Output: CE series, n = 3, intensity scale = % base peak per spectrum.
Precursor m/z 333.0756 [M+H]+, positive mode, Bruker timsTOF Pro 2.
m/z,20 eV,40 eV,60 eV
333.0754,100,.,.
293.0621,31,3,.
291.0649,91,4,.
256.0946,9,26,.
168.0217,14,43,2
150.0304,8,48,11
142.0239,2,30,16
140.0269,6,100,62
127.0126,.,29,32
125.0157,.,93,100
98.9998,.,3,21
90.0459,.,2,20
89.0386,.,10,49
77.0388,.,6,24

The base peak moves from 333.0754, C15H14ClN4O3+, at the lowest energy to 125.0157, C7H6Cl+, at the highest.
{"formula": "C15H13ClN4O3", "smiles": "Cc1c(Cl)cccc1NC(=O)c1nn(C)c(=O)c2noc(C)c12"}
